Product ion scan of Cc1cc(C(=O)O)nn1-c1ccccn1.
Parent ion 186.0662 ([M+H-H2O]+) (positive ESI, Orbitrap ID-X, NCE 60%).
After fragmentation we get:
tall (over 30%): m/z 78.0334 [C5H4N+]; 90.0335; 96.0440
medium (5 to 30%): m/z 51.0227; 54.0336; 63.0226 [C5H3+]; 65.0382; 117.0443; 118.0522
